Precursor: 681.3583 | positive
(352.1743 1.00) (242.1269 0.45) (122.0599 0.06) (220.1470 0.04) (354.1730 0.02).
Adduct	[2M+Na]+
Formula	C17H23N5O2
Fragments	352.1743 C17H23N5NaO2+; 242.1269 C12H17N3NaO+; 122.0599 C7H8NO+
Groups	amide; tertiary amine; piperazine
Smiles	Cc1cc(C)c(C(=O)N2CCN(C)C(c3nc(C4CC4)no3)C2)[nH]1
Instrument	Bruker timsTOF Pro 2
Collision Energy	20/40/60 eV combined
Ccs	247.7
